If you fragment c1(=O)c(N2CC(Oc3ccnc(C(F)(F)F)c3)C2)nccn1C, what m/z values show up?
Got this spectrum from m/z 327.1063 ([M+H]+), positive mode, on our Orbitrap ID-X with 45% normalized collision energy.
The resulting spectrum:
mass: 80.0494; int: 21; id: C5H6N+ | mass: 83.0603; int: 28; id: C4H7N2+ | mass: 111.0553; int: 162; id: C5H7N2O+ | mass: 126.0662; int: 28; id: C5H8N3O+ | mass: 136.0507; int: 36; id: C6H6N3O+ | mass: 136.0870; int: 23; id: C7H10N3+ | mass: 138.0662; int: 999; id: C6H8N3O+ | mass: 150.0663; int: 41; id: C7H8N3O+ | mass: 164.0820; int: 142; id: C8H10N3O+ | mass: 182.0414; int: 34; id: C9H6F2NO+ | mass: 327.1068; int: 31; id: C14H14F3N4O2+.
